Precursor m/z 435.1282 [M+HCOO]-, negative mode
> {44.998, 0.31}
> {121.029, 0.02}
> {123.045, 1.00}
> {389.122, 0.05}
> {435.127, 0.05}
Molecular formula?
C20H22O8
Which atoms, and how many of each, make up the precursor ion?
C21H23O10-
Equivalents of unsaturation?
10
Which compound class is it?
Organic oxygen compounds > Organooxygen compounds > Carbohydrates and carbohydrate conjugates
Biosynthetic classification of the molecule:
Shikimates and Phenylpropanoids; Phenolic acids (C6-C1)
Which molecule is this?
Populin
Compound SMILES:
O=C(OCC1OC(Oc2ccccc2CO)C(O)C(O)C1O)c1ccccc1
Taxonomic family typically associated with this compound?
Salicaceae
Which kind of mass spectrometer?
Orbitrap ID-X
Collision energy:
NCE 15
